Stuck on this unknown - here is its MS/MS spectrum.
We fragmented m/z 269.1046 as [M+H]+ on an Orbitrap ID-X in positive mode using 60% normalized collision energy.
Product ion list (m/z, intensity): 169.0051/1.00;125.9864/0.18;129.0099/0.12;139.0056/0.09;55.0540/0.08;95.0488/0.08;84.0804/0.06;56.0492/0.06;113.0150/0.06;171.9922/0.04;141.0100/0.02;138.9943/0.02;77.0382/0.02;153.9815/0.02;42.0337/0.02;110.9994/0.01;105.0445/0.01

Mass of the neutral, [M+H]+ basis: 269.1046 - 1.0073 = 268.0973 Da
Accurate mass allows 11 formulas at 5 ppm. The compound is C13H17ClN2O2 (-2.0 ppm, 6 rings plus double bonds).
Going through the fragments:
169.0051 C8H6ClO2+, loss of C5H12N2
129.0099 C6H6ClO+, loss of C7H12N2O
125.9864 C6H3ClO+, loss of C7H15N2O
95.0488 C6H7O+, loss of C7H11ClN2O
84.0804 C5H10N+, loss of C8H8ClNO2; tetrahydropyridinium (piperidine type)
56.0492 C3H6N+, loss of C10H12ClNO2
55.0540 C4H7+, loss of C9H11ClN2O2
Q: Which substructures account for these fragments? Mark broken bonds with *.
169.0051 *C(=O)c1ccc(Cl)cc1OC
129.0099 *Oc1cc(Cl)ccc1*
125.9864 *Oc1cc(Cl)ccc1*
84.0804 *C1CCNCC1
Output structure COc1cc(Cl)ccc1C(=O)NC1CCNCC1, formula C13H17ClN2O2.
